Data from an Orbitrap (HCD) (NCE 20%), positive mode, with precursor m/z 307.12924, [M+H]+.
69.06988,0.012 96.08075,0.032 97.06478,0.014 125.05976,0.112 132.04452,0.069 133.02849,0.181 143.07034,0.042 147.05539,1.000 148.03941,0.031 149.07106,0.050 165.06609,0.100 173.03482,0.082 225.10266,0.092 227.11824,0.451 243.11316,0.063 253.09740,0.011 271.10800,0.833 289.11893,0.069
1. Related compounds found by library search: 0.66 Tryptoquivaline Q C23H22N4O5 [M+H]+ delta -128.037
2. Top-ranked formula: C15H18N2O5
3. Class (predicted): Benzoic acids and derivatives
4. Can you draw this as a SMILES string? O=C(O)CCCCCC(=O)NN=Cc1ccccc1C(=O)O
5. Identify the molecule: IDE1
